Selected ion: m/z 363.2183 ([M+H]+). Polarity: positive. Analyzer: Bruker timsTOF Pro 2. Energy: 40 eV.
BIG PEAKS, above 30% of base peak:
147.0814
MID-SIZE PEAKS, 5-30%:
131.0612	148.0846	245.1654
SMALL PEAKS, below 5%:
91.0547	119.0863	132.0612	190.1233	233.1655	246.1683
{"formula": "C22H26N4O", "smiles": "CC(C)c1ccc(C(=O)N2CCN(Cc3nc4ccccc4[nH]3)CC2)cc1"}
